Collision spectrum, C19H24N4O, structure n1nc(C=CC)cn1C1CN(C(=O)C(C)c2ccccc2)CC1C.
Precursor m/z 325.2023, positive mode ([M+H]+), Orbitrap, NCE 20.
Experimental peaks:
84.0803   100 C5H10N+ | 105.0695   12 C8H9+ | 110.0708   4 C5H8N3+ | 136.0751   6 C8H10NO+ | 148.1116   12 C10H14N+ | 165.1382   9 | 190.1334   11 | 216.1380   16 C14H18NO+ | 325.2018   16 C19H25N4O+
